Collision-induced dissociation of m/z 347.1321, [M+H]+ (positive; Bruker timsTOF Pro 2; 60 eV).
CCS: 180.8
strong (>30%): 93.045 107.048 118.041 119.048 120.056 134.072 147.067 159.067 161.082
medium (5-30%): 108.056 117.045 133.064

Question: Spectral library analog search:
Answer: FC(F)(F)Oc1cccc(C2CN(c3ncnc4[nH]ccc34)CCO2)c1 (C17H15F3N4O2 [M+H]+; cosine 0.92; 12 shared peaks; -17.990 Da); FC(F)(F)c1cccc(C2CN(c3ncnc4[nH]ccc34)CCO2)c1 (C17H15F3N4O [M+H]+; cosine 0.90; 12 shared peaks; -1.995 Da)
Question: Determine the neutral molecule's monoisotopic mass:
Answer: 346.1241
Question: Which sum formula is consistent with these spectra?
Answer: C17H16F2N4O2
Question: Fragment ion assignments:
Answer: 161.082 C8H9N4+; 147.067 C7H7N4+; 120.056 C6H6N3+; 119.048 C8H7O+; 107.048 C7H7O+
Question: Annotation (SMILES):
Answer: C1CN(c2ncnc3[nH]ccc23)CC(c2ccc(OC(F)F)cc2)O1
